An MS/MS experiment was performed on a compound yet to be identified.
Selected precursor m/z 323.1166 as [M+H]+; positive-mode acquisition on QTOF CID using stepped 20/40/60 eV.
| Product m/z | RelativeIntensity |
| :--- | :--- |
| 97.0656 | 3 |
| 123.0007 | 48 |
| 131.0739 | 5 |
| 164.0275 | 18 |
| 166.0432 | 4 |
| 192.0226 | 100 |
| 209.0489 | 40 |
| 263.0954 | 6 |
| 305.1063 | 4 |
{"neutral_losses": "H2O (water) to 305.1063; C2H4O2 (acetic acid) to 263.0954", "formula": "C16H19ClN2O3", "smiles": "CCC(C)(CC(=O)O)NC(=O)c1c(Cl)c2ccccc2n1C"}
